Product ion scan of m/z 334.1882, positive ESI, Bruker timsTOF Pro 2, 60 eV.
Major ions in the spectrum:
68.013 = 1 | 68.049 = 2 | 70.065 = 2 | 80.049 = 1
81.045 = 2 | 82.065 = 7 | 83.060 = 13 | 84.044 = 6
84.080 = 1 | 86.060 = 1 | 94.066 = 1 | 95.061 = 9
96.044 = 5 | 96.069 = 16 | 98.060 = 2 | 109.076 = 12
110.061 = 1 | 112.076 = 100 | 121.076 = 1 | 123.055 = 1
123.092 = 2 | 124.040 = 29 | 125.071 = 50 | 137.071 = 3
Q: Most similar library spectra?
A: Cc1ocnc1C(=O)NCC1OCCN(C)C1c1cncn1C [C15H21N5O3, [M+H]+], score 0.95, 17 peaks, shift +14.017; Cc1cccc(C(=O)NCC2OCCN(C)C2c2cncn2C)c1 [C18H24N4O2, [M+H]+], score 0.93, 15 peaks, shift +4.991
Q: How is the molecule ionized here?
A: [M+H]+
Q: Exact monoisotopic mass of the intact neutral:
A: 333.1801
Q: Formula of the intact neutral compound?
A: C16H23N5O3
Q: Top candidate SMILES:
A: o1cnc(C(=O)NCC2OCCN(C)C2c2cncn2C)c1CC
Q: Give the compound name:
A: 5-ethyl-N-{[(2S,3S)-4-methyl-3-(1-methyl-1H-imidazol-5-yl)morpholin-2-yl]methyl}-1,3-oxazole-4-carboxamide
